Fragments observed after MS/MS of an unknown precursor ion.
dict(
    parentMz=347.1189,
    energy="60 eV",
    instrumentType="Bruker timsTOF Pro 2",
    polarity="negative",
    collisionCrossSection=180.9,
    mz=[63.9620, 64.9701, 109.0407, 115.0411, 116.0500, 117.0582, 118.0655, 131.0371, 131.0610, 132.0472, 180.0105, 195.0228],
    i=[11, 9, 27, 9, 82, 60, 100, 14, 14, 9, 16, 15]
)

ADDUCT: [M-H]-
FORMULA: C16H20N4O3S
SMILES: Cc1c(NCc2noc(C3CC3)n2)cccc1S(=O)(=O)NC1CC1
